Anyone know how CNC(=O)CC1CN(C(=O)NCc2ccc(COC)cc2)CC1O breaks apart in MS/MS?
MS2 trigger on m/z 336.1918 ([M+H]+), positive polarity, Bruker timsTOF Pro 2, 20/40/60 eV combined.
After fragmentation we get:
strong (>30%): 135.0810 [C9H11O+] 159.1134 [C7H15N2O2+] 185.0927 [C8H13N2O3+]
medium (5-30%): 82.0659 [C5H8N+] 91.0551 [C7H7+] 98.0611 [C5H8NO+] 105.0708 [C8H9+] 110.0607 [C6H8NO+] 119.0498 [C8H7O+] 128.0712 [C6H10NO2+] 141.1027 [C7H13N2O+] 336.1921 [C17H26N3O4+]
